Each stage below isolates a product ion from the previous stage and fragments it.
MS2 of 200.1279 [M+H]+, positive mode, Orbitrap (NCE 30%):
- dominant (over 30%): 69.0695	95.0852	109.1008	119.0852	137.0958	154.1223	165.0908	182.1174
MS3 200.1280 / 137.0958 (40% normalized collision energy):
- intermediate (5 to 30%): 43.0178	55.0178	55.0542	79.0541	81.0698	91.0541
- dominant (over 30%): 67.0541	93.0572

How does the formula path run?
C10H18NO3+, minus CH5NO2 gives C9H13O+
Identify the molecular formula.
C10H17NO3
Structure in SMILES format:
CC(C)CC1CC(C(=O)O)CC(=O)N1
